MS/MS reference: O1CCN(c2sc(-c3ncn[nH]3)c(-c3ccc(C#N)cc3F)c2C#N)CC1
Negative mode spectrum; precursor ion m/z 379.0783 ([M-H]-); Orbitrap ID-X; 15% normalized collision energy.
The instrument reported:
# mz  I  ion
290.0131  100
359.0703  72
274.0184  14  C14H4N5S-
315.0447  5  C16H7N6S-
329.0602  3
302.0494  2
